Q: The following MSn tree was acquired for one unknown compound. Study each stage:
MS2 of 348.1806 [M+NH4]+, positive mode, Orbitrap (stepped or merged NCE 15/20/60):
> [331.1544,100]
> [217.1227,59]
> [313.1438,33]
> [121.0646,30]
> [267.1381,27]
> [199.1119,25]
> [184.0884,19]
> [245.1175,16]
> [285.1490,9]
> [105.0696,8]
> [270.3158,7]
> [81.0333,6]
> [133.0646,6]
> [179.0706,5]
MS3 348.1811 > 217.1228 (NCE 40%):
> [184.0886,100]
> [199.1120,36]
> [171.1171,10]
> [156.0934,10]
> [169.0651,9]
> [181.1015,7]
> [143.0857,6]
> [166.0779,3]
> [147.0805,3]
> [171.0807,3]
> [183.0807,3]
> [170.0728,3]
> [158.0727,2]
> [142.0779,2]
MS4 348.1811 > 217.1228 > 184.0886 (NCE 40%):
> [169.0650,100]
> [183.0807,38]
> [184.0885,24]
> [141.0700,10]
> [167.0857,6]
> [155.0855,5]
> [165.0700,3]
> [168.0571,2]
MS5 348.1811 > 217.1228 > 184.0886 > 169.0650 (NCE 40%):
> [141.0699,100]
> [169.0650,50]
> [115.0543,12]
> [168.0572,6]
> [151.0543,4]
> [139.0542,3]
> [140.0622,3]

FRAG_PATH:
C19H26NO5+ -(C5H9NO3)-> C14H17O2+ -(CH5O)-> C13H12O+ -(CH3)-> C12H9O+
formula	C19H22O5
smiles	CC1=CC(=O)CC2C1(O)CCC(C)C21CC(c2ccoc2)OC1=O
name	5'-(furan-3-yl)-4a-hydroxy-4,7-dimethylspiro[5,6,7,8a-tetrahydro-1H-naphthalene-8,3'-oxolane]-2,2'-dione
reported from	Croton schiedeanus
